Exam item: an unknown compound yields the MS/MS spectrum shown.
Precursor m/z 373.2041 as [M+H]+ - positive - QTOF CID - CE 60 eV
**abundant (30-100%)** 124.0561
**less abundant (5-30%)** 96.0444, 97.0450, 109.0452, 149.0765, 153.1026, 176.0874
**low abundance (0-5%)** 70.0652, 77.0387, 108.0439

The [M+H]+ assignment implies a neutral mass of 373.2041 - 1.0073 = 372.1968 Da.
We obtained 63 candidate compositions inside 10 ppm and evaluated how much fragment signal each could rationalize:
C17H26F2N4O3 -1.3 ppm, 99%
C20H25FN4O2 +1.8 ppm, 99%
C18H30FN2O3P -2.6 ppm, 99%
C13H22F2N10O +5.9 ppm, 99%
Fragments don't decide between C20H25FN4O2 and C17H26F2N4O3 here. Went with C20H25FN4O2 (+1.8 ppm, RDBE 10).
Fragment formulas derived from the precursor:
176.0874 C11H11FN+, loss of C9H15N3O2
149.0765 C10H10F+, loss of C10H16N4O2
124.0561 C7H7FN+, loss of C13H19N3O2
109.0452 C7H6F+, loss of C13H20N4O2; fluorobenzyl
97.0450 C6H6F+, loss of C14H20N4O2
Spectrum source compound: CN(C)Cc1cc(OC2CCN(C(C(N)=O)c3ccc(F)cc3)C2)ccn1, C20H25FN4O2.
